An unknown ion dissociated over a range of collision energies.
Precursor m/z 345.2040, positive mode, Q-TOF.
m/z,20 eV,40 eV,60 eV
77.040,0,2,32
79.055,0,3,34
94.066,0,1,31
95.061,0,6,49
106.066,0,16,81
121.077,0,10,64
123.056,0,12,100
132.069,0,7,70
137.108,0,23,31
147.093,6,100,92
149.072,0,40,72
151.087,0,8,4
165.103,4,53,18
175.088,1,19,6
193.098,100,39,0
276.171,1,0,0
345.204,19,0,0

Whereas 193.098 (C10H13N2O2+) is the most intense fragment under gentle conditions, 123.056 (C6H7N2O+) prevails under harsh ones.
How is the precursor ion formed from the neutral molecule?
[M+H]+
Fragment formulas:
193.098 C10H13N2O2+; 175.088 C10H11N2O+; 165.103 C9H13N2O+; 149.072 C8H9N2O+; 147.093 C9H11N2+; 137.108 C8H13N2+; 132.069 C8H8N2+; 123.056 C6H7N2O+
Empirical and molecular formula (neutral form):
C17H24N6O2
SMILES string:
Cn1cc(C(=O)N2CCCC(n3ccnn3)C2)c(C2CCOCC2)n1
